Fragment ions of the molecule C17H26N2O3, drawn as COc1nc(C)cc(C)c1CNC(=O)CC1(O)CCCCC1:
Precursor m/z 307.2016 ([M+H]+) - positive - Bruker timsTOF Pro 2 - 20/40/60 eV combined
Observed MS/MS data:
LARGE (> 30 %)	138.0920 [C8H12NO+], 150.0923 [C9H12NO+], 307.2020 [C17H27N2O3+]
MEDIUM (5–30 %)	106.0657 [C7H8N+], 107.0731 [C7H9N+], 120.0813 [C8H10N+], 122.0971 [C8H12N+], 134.0970 [C9H12N+], 135.0685 [C8H9NO+], 177.1030 [C10H13N2O+], 289.1920 [C17H25N2O2+]
SMALL (≤ 5 %)	77.0390, 79.0542 [C6H7+], 91.0547 [C7H7+], 93.0701 [C7H9+], 116.0498 [C8H6N+], 118.0656 [C8H8N+], 132.0812 [C9H10N+], 134.0606 [C8H8NO+]
Collision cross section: 174.8
